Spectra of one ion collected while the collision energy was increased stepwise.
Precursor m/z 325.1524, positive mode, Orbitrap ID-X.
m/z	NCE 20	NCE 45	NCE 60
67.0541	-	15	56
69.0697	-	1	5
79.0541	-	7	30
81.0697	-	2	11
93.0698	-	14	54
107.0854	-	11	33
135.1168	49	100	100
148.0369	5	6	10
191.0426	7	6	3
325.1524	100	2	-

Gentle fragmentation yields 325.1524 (C17H20F3N2O+) as the main ion, while stronger fragmentation makes 135.1168 (C10H15+) the main ion.
1. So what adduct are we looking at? [M+H]+
2. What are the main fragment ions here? 148.0369 C6H5F3N+; 135.1168 C10H15+; 107.0854 C8H11+; 93.0698 C7H9+; 81.0697 C6H9+; 79.0541 C6H7+
3. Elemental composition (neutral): C17H19F3N2O
4. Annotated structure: O=C(Nc1ccc(F)c(F)c1F)NC12CC3CC(CC(C3)C1)C2
